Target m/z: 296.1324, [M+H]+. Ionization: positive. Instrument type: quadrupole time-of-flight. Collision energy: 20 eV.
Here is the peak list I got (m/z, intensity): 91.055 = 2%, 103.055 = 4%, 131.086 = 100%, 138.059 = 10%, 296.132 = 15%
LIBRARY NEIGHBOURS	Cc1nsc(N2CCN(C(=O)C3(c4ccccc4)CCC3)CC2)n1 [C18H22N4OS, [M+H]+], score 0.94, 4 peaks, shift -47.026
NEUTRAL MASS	295.1242
CANDIDATE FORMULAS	C15H21NO3S (+3.1 ppm), C16H14FN5 (+6.1 ppm), C14H24Cl2FN (-6.3 ppm), C9H22N5O2PS (+6.6 ppm), C12H19F2NO5 (+6.8 ppm); 21 CHNOPSFCl formulas within 10 ppm
FORMULA	C15H21NO3S
SMILES	CS(=O)(=O)CCCNC(=O)C1(c2ccccc2)CCC1
